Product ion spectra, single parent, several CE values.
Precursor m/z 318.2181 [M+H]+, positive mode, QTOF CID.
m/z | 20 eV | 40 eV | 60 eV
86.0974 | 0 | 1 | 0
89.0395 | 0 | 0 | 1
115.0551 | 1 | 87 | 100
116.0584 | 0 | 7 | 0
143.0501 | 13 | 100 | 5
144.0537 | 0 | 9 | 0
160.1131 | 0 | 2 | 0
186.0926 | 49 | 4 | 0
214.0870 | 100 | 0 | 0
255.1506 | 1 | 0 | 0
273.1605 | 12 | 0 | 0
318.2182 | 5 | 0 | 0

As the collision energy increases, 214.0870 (C13H12NO2+) gives way to 115.0551 (C9H7+) as the dominant ion.
Q: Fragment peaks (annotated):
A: 273.1605 C16H21N2O2+; 214.0870 C13H12NO2+; 186.0926 C12H12NO+; 143.0501 C10H7O+; 115.0551 C9H7+
Q: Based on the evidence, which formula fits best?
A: C18H27N3O2
Q: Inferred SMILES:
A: CCCNC(=O)C(C)NC(=O)C1(N(C)C)CCc2ccccc21
